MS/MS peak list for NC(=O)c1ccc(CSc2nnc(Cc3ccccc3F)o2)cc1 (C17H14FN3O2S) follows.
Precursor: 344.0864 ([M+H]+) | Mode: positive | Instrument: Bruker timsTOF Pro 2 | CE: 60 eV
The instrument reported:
77.039 121 C6H5+
79.054 74 C6H7+
89.039 26 C7H5+
90.046 49
105.034 25 C7H5O+
106.065 999 C7H8N+
121.011 98 C7H5S+
134.061 33
149.006 37 C8H5OS+
CCS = 172.6
